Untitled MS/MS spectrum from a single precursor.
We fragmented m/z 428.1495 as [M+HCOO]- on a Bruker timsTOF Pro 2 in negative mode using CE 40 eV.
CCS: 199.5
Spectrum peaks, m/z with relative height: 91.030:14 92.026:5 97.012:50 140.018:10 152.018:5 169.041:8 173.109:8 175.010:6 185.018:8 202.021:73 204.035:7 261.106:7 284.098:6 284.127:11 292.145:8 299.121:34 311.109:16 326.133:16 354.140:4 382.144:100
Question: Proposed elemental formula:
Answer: C18H21N7OS
Question: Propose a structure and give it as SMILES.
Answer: Cc1cscc1C(=O)NCC12CCCC1CN(c1ccc3nnnn3n1)C2
